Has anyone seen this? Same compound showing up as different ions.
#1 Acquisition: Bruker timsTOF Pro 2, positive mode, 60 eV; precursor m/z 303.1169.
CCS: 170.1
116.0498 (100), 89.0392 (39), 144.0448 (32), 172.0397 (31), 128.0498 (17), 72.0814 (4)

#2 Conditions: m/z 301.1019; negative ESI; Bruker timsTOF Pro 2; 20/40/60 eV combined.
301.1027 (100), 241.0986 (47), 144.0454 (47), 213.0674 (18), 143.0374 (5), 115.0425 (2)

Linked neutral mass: 302.1096 from 303.1169 as [M+H]+; 302.1092 from 301.1019 as [M-H]-
Question: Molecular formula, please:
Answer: C16H18N2O2S
Question: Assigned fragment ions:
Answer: from the [M+H]+ precursor, 172.0397 C10H6NO2+; 144.0448 C9H6NO+; 128.0498 C9H6N+; 116.0498 C8H6N+; 72.0814 C4H10N+
Question: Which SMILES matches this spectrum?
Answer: c1[nH]c2ccccc2c(=O)c1C(=O)N1CCSC(C)(C)C1
